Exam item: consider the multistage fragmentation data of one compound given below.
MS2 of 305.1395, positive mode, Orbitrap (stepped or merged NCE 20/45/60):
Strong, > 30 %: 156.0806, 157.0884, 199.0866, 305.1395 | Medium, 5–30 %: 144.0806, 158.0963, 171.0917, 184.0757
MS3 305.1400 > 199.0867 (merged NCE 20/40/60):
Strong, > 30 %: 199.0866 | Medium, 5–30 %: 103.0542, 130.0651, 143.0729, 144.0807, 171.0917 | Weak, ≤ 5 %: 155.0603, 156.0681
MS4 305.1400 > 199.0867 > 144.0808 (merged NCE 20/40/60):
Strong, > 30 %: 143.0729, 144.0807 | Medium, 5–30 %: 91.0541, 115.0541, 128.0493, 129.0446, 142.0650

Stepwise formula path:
C18H17N4O+ -(C6H6N2)-> C12H11N2O+ -(C2HNO)-> C10H10N+
Q: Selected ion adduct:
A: [M+H]+
Q: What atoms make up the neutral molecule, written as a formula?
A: C18H16N4O
Q: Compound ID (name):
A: 2,6-dimethyl-N'-(3-pyridinylmethylene)-3-quinolinecarbohydrazide
Q: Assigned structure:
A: N(=Cc1cccnc1)NC(=O)c1cc2cc(C)ccc2nc1C
